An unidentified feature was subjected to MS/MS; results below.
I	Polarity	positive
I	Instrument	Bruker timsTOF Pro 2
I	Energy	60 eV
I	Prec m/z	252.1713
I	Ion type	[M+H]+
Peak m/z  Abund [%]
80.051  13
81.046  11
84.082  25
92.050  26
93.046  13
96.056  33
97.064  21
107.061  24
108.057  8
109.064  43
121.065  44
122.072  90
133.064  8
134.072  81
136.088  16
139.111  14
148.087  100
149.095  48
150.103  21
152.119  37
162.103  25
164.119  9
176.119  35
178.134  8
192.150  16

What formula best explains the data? C13H21N3O2. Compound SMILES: COC(=O)C1CCc2nnc(CC(C)C)n2CC1.
